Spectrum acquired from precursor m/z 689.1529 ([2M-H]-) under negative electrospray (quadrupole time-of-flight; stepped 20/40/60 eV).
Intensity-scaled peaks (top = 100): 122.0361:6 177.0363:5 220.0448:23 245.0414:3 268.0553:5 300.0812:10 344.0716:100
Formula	C16H15N3O4S
Smiles	COCc1c(C(=O)Nc2ccn(CC(=O)O)n2)sc2ccccc12
Name	2-{3-[3-(methoxymethyl)-1-benzothiophene-2-amido]-1H-pyrazol-1-yl}acetic acid
